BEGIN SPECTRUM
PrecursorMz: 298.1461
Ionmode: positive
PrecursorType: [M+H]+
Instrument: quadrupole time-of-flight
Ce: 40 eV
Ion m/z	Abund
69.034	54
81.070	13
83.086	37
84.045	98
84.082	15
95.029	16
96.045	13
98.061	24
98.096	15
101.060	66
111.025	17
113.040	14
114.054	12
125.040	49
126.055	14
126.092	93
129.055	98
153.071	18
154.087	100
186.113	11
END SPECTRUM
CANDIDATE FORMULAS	C15H20FNO4 (+4.0 ppm), C15H21ClFN3 (-6.7 ppm), C10H21ClFN5O2 (+6.9 ppm), C11H22F2N3O2P (-9.9 ppm); 23 CHNOPSFCl formulas within 10 ppm
FORMULA	C15H20FNO4
FRAGMENTS	154.087 C8H12NO2+, 129.055 C6H9O3+, 126.092 C7H12NO+, 125.040 C7H6FO+, 101.060 C5H9O2+, 98.061 C5H8NO+, 84.045 C4H6NO+, 69.034 C4H5O+
GROUPS	ester, amide, methoxy, benzene ring, aryl fluoride
SMILES	COC(=O)C(C)CC(=O)NCC(C)Oc1ccc(F)cc1
